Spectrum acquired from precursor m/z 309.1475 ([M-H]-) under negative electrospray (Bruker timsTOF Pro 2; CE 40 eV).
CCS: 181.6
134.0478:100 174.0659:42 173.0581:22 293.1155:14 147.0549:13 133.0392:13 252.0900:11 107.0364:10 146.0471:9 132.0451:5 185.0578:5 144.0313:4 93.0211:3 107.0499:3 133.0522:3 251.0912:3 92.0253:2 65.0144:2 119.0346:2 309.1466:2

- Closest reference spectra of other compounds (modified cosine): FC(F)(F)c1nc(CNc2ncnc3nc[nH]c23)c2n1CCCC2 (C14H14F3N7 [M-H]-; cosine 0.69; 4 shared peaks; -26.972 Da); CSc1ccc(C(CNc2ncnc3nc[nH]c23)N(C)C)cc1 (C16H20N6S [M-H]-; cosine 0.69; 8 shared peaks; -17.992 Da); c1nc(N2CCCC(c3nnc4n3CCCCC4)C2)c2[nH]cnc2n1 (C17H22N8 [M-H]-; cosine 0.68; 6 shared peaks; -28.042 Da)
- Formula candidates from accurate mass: C16H18N6O (+1.8 ppm), C16H26N2S2 (+3.3 ppm), C15H23ClN4O (-4.1 ppm), C21H20F2 (+4.7 ppm); 33 CHNOPSFCl formulas within 10 ppm
- Elemental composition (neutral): C16H18N6O
- SMILES: COc1ccc(CNc2ncnc(-n3cccn3)c2N)cc1C
